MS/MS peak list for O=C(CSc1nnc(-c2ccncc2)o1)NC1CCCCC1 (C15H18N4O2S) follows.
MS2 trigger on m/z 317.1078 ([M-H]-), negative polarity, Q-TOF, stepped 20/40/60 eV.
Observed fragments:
90.035 2
123.093 9
146.036 29 C7H4N3O-
160.039 5
162.031 12
178.008 39 C7H4N3OS-
243.125 18
317.108 100 C15H17N4O2S-
CCS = 181.5
